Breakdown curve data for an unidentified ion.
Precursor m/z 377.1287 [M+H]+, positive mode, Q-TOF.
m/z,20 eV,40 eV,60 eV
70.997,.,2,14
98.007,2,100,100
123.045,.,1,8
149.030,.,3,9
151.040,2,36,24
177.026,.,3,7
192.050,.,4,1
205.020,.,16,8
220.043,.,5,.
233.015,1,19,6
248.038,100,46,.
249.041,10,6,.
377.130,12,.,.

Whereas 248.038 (C12H10NO3S+) is the most intense fragment under gentle conditions, 98.007 (C4H4NS+) prevails under harsh ones.
- Fragmentation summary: 248.038 C12H10NO3S+; 151.040 C8H7O3+; 98.007 C4H4NS+
- Neutral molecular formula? C17H20N4O4S
- Compound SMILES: COc1cc(C(=O)N2CCC(NC(N)=O)C2)ccc1OCc1cscn1
- Which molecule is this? (1-{3-methoxy-4-[(1,3-thiazol-4-yl)methoxy]benzoyl}pyrrolidin-3-yl)urea
